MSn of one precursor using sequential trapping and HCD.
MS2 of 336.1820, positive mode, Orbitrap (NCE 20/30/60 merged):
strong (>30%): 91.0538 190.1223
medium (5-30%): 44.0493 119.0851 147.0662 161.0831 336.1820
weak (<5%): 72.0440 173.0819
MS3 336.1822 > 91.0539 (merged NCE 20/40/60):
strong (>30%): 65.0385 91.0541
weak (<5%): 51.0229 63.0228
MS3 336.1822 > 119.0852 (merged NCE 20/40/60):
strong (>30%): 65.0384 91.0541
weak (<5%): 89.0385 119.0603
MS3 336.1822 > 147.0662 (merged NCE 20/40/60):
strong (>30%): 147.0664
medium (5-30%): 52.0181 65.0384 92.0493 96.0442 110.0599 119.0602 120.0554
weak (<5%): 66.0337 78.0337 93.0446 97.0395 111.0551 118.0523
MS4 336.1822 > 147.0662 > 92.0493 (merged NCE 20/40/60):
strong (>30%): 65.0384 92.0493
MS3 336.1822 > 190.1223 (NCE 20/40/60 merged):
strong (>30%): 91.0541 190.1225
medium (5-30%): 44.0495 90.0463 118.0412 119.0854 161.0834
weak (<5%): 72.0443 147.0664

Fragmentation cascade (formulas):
C19H22N5O+ -(C12H15N5O)-> C7H7+
C19H22N5O+ -(C10H11N5O)-> C9H11+
C19H22N5O+ -(C12H15NO)-> C7H7N4+ -(CHN3)-> C6H6N+
C19H22N5O+ -(C7H6N4)-> C12H16NO+
1. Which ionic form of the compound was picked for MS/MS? [M+H]+
2. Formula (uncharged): C19H21N5O
3. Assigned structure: CCC(C(=O)NCCn1ccc(-c2cnccn2)n1)c1ccccc1
